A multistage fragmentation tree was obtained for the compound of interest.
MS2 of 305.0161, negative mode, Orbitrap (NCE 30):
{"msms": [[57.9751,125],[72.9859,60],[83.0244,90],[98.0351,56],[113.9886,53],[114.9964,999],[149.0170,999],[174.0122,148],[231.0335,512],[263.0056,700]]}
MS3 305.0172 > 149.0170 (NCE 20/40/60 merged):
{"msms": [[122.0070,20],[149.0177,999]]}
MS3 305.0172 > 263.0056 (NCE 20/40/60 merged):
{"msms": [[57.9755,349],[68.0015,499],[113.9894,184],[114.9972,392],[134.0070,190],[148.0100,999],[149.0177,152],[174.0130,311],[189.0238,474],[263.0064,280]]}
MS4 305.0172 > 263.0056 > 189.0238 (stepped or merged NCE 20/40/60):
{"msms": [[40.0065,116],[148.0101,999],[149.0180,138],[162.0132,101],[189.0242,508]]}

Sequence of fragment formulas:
C12H9N4O2S2- -(C5H4N2O2S)-> C7H5N2S-
C12H9N4O2S2- -(C2H2O)-> C10H7N4OS2-
{"adduct": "[M-H]-", "formula": "C12H10N4O2S2", "smiles": "Cc1nnc(SCC(=O)Nc2nc3ccccc3s2)o1"}
